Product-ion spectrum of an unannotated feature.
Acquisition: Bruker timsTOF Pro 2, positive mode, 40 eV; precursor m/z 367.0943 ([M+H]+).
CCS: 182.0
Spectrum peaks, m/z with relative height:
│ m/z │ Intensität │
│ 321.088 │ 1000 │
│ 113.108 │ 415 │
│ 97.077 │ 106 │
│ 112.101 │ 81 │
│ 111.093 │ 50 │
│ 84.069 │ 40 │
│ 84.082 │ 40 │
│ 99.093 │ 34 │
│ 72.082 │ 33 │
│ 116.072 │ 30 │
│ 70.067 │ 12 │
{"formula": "C14H17F3N2O4S", "smiles": "CC(C(=O)O)N1CCN(S(=O)(=O)c2cccc(C(F)(F)F)c2)CC1"}
